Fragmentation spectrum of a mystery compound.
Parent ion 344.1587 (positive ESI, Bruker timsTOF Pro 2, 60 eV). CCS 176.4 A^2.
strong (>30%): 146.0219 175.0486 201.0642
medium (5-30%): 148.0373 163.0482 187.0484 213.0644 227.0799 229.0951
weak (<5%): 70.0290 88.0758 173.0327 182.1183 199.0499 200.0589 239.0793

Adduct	[M+H]+
Formula	C16H20F3N3O2
Name	4-{1-[4-(trifluoromethyl)pyridin-2-yl]piperidine-4-carbonyl}morpholine
Smiles	O=C(C1CCN(c2cc(C(F)(F)F)ccn2)CC1)N1CCOCC1
